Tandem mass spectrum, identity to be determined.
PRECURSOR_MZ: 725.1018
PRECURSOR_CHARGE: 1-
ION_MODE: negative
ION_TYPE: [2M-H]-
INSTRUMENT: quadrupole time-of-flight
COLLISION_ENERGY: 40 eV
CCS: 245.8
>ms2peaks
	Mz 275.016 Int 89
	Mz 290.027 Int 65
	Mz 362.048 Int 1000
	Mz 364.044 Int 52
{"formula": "C14H18ClNO6S", "smiles": "C1COCC1COc1ccc(Cl)cc1S(=O)(=O)NC(C)C(=O)O", "name": "(2R)-2-{5-chloro-2-[(oxolan-3-yl)methoxy]benzenesulfonamido}propanoic acid"}
